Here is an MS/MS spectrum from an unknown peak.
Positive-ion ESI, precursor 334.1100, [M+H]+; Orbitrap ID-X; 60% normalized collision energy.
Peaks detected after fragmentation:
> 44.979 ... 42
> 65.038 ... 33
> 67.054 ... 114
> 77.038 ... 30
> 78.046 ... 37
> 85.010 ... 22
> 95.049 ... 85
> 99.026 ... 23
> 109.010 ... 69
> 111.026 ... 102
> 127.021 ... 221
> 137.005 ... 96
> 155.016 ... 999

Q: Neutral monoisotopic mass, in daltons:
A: 333.1035
Q: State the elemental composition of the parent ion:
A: C17H20NO4S+
Q: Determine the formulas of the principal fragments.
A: 155.016 C7H7O2S+, 137.005 C7H5OS+, 127.021 C6H7OS+, 111.026 C6H7S+, 109.010 C6H5S+, 95.049 C6H7O+, 78.046 C6H6+, 67.054 C5H7+
Q: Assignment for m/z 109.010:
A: C6H5S+
Q: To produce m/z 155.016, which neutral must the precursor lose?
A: C10H13NO2
Q: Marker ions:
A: 77.038 = phenyl
Q: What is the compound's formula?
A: C17H19NO4S
Q: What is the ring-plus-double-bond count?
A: 9
Q: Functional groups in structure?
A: carboxylic acid, tertiary amine, benzene ring, thiophene
Q: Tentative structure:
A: Cc1sc(C(=O)O)cc1CN(C)CC1COc2ccccc2O1
